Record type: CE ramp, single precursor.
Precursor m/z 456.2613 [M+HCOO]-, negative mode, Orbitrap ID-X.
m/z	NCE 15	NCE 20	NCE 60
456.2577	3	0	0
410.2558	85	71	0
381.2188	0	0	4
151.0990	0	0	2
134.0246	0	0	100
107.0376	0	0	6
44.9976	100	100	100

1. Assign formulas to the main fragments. 410.2558 C23H32N5O2-, 134.0246 C7H4NO2-
2. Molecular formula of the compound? C23H33N5O2
3. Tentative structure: CCCNc1cc(N2CCC(CCC(=O)Nc3ccc(OCC)cc3)CC2)ncn1
